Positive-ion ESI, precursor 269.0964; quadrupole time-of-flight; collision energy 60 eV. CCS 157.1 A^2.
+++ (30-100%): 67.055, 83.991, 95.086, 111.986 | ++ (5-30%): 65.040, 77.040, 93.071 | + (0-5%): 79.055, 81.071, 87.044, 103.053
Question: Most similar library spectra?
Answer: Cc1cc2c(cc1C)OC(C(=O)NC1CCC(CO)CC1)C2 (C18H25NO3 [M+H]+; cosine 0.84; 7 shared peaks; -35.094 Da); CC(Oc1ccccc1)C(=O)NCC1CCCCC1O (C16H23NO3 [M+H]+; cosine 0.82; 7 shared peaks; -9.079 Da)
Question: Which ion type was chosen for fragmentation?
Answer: [M+H]+
Question: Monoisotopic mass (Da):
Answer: 268.0882
Question: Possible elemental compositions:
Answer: C9H17FN2O4S (-0.7 ppm), C9H14F6O2 (-2.5 ppm), C11H21ClO3S (-3.2 ppm), C12H16N2O3S (+3.6 ppm), C10H18F2N2S2 (+4.4 ppm); 29 CHNOPSFCl formulas within 10 ppm
Question: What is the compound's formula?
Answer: C12H16N2O3S
Question: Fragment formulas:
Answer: 111.986 C4H2NOS+; 95.086 C7H11+; 83.991 C3H2NS+; 77.040 C6H5+; 67.055 C5H7+
Question: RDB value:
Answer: 6
Question: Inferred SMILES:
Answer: C1CCC(NC(=O)c2cscn2)C(C(=O)O)CC1
